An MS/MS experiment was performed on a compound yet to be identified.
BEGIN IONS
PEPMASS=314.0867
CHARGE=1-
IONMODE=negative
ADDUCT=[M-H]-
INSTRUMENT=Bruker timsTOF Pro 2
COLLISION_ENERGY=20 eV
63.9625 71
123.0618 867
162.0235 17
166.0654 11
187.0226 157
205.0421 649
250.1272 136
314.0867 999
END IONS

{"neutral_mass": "315.0941", "precursor_ion": "C14H17FNO4S-", "fragments": "205.0421 C7H11NO4S-, 63.9625 O2S-", "formula": "C14H18FNO4S", "rdbe": "6", "groups": "amide, sulfone, benzene ring, aryl fluoride", "smiles": "O=C(CS(=O)(=O)Cc1ccc(F)cc1)NCC1CCCO1"}
